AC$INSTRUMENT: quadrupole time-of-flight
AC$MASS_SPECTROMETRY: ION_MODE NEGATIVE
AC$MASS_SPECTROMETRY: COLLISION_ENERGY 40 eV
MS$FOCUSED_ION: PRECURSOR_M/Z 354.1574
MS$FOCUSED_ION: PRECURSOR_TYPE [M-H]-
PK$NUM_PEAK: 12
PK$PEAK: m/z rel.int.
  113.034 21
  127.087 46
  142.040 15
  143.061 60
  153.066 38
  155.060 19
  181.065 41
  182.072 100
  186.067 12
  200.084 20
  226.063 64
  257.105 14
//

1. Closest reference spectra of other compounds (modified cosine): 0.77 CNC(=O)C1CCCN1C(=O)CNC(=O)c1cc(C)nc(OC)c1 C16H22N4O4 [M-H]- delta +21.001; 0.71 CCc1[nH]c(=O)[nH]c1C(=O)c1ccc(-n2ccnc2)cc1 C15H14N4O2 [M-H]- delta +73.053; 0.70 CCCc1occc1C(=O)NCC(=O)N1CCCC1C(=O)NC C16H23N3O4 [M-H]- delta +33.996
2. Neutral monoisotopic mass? 355.1644
3. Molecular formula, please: C18H21N5O3
4. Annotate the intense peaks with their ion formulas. 226.063 C12H8N3O2-; 182.072 C11H8N3-; 143.061 C9H7N2-
5. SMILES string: CNC(=O)C1CCCN1C(=O)CNC(=O)c1cc(-n2cccc2)ccn1
